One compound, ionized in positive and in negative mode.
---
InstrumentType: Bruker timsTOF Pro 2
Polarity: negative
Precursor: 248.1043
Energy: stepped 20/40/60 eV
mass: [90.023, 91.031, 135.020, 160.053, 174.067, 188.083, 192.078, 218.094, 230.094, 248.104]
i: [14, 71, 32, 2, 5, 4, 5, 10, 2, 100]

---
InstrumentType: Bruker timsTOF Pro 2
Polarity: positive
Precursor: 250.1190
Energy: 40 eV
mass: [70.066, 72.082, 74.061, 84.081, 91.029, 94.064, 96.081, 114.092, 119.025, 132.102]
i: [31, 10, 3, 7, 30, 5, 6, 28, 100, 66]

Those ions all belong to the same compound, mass 249.1116 from 248.1043 as [M-H]-; 249.1117 from 250.1190 as [M+H]+.
FORMULA: C12H15N3O3
FRAGMENTS: from the [M+H]+ precursor, 132.102 C6H14NO2+, 119.025 C6H3N2O+, 114.092 C6H12NO+, 91.029 C5H3N2+, 70.066 C4H8N+
SMILES: CC1CN(C(=O)c2cc(C#N)c[nH]2)CC(CO)O1
NAME: 5-[2-(hydroxymethyl)-6-methylmorpholine-4-carbonyl]-1H-pyrrole-3-carbonitrile
